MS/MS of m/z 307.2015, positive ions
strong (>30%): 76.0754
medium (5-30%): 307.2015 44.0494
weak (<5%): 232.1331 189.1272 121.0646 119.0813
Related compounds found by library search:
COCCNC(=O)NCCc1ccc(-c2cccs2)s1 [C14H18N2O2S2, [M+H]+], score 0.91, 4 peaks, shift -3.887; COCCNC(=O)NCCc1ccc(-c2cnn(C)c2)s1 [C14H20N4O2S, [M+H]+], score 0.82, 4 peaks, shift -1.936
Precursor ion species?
[M+H]+
Formula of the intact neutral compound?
C17H26N2O3
Which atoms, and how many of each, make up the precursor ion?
C17H27N2O3+
double_bond_equivalents:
6
Proposed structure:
COCCNC(=O)NCC1(c2ccc(OC)cc2)CCCC1
MS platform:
Orbitrap ID-X
CE:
20% (normalized)
